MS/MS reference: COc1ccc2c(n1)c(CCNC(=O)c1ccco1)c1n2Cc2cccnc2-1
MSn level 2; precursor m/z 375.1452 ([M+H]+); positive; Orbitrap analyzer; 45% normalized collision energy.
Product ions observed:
249.0904 | 48.5
264.1139 | 100.0 [C16H14N3O+]
